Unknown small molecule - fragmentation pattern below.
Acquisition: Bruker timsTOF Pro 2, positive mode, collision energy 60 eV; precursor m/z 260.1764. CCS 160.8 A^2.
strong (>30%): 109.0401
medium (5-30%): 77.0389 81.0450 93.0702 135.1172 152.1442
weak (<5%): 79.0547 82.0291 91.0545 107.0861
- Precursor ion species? [M+H]+
- Identify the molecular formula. C15H21N3O
- Resolved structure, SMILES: C1C2CC3CC(C2)CN(C(=O)c2c[nH]c(C)n2)C1C3
